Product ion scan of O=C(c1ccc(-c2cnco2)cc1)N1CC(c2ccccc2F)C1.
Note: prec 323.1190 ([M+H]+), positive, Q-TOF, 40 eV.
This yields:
# mz, INTENSITY, ion
201.066, 38, C11H9N2O2+
172.040, 999, C10H6NO2+
171.056, 38, 
144.045, 135, C9H6NO+
135.061, 21, C9H8F+
117.034, 37, C8H5O+
116.050, 102, 
109.045, 168, C7H6F+
89.039, 161, 
Collision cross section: 179.1
